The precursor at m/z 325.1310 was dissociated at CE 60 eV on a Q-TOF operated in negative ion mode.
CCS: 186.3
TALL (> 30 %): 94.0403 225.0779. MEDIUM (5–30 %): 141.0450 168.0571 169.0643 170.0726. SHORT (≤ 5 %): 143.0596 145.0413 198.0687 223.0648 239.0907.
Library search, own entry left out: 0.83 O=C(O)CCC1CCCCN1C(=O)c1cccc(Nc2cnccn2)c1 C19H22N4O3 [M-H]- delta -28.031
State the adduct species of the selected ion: [M-H]-
Elemental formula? C17H18N4O3
Parent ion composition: C17H17N4O3-
Give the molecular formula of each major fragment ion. 225.0779 C12H9N4O-; 223.0648 C12H7N4O-; 170.0726 C10H8N3-; 169.0643 C12H9O-; 168.0571 C10H6N3-; 143.0596 C9H7N2-; 141.0450 C9H5N2-; 94.0403 C4H4N3-
What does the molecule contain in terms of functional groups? carboxylic acid, amide, aniline nitrogen, benzene ring, piperidine
Structural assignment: O=C(O)C1CCCN(C(=O)c2cccc(Nc3cnccn3)c2)C1
Compound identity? 1-{3-[(pyrazin-2-yl)amino]benzoyl}piperidine-3-carboxylic acid
